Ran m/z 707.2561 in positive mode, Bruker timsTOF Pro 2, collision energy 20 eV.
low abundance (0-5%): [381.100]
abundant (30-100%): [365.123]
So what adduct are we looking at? [2M+Na]+. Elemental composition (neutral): C17H18N4O4.
